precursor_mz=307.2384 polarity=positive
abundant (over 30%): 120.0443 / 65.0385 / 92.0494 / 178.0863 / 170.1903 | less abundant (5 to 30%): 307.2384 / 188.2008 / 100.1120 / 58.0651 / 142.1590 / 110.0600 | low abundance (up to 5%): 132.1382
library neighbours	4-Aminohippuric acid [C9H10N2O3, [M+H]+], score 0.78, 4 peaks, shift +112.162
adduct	[M+H]+
neutral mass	306.2307
formula	C18H30N2O2
class	Benzenoids > Benzene and substituted derivatives > Benzoic acids and derivatives
smiles	CCCCN(CCCC)CCCOC(=O)c1ccc(N)cc1
name	butacaine
instrument	Orbitrap ID-X, MSn scans merged into one pseudo-MS2
collision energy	merged NCE 20/30/40/60
